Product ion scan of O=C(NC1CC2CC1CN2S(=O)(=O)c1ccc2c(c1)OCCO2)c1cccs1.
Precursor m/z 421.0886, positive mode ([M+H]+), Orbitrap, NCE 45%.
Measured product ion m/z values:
big peaks [above 30% of base peak]: m/z 110.9898 / 199.0059
mid-size peaks [5-30%]: m/z 163.0502 / 128.0164
small peaks [below 5%]: m/z 138.0371 / 151.0389 / 153.0546 / 79.0541
